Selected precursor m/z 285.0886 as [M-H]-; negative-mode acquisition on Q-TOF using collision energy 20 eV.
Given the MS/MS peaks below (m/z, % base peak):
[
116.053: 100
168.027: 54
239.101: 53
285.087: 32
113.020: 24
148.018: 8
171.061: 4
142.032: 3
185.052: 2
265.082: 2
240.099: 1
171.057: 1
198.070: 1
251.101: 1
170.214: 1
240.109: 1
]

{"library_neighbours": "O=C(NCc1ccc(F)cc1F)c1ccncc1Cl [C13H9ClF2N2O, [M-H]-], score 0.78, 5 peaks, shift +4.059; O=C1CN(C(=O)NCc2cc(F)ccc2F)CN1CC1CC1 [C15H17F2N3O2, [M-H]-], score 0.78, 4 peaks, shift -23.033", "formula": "C13H16F2N2OS", "precursor_ion": "C13H15F2N2OS-", "smiles": "C1CSCCC1NC(=O)NCc1cc(F)ccc1F", "name": "3-[(2,5-difluorophenyl)methyl]-1-(thian-4-yl)urea"}
